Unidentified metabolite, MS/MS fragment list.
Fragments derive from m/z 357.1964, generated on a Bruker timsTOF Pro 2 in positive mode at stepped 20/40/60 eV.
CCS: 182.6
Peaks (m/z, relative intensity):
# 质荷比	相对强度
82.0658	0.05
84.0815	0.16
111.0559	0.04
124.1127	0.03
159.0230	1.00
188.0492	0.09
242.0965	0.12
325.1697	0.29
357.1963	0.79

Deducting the [M+H]+ adduct from the precursor gives 357.1964 - 1.0073 = 356.1891 Da.
formula_candidates=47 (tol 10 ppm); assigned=C16H28N4O3S; error=+2.6 ppm; rdbe=5
Proposed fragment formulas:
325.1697 C15H25N4O2S+, loss of methanol (CH4O)
242.0965 C10H16N3O2S+, loss of C6H13NO
124.1127 C8H14N+, loss of C8H15N3O3S
84.0815 C5H10N+, loss of C11H19N3O3S; tetrahydropyridinium (piperidine type)
82.0658 C5H8N+, loss of C11H21N3O3S
Matched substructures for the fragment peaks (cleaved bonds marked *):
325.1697 *C1CCCC1NC1CCN(S(=O)(=O)c2c(C)n[nH]c2C)CC1
242.0965 *C1CCN(S(=O)(=O)c2c(C)n[nH]c2C)CC1
Match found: C16H28N4O3S / COC1CCCC1NC1CCN(S(=O)(=O)c2c(C)n[nH]c2C)CC1
